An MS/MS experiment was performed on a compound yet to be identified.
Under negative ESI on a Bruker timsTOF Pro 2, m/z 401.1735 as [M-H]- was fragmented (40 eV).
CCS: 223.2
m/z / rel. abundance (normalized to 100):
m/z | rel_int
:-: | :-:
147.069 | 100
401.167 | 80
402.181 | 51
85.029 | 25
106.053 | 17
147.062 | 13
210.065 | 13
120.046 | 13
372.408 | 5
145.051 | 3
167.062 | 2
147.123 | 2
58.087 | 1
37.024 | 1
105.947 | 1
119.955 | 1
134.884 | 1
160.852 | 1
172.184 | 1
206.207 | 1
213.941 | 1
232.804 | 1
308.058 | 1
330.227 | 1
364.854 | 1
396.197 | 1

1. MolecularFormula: C22H22N6O2
2. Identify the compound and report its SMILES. N(C(=O)C1CCOC1c1cnn(Cc2ccccc2)c1)c1ccc2nc(C)nn2c1
